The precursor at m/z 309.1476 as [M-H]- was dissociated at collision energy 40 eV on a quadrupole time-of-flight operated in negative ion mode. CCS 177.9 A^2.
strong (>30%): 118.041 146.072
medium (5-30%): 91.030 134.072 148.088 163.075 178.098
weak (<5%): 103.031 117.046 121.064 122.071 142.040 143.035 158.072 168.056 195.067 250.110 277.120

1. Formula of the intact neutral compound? C16H18N6O
2. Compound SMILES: n1[nH]c(C2CC(OC)CN2c2ccc(C#N)nc2)nc1C1CC1
3. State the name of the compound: 5-[(2S,4R)-2-(3-cyclopropyl-1H-1,2,4-triazol-5-yl)-4-methoxypyrrolidin-1-yl]pyridine-2-carbonitrile
